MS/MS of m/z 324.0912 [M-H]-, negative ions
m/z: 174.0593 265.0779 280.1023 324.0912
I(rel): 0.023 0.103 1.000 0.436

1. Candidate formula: C15H19NO5S
2. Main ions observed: 280.1023 C14H18NO3S-; 265.0779 C13H15NO3S-
3. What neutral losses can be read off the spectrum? CO2 (carbon dioxide) to 280.1023
4. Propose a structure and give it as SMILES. COc1cc(C(=O)O)ccc1S(=O)(=O)NC1CCCC2CC21
5. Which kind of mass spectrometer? Bruker timsTOF Pro 2
6. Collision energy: 20 eV
7. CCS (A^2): 190.9
